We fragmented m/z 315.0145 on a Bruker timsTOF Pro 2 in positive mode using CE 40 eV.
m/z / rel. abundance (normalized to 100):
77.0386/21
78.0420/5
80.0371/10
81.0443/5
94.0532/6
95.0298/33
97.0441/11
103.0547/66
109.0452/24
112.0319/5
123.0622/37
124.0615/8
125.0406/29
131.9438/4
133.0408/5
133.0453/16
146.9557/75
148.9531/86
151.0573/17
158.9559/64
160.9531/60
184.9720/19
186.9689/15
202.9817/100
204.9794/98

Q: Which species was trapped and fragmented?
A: [M+H]+
Q: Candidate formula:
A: C12H12BrFN2O2
Q: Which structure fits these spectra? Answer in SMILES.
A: OC(COc1ccc(F)cc1)Cn1cc(Br)cn1
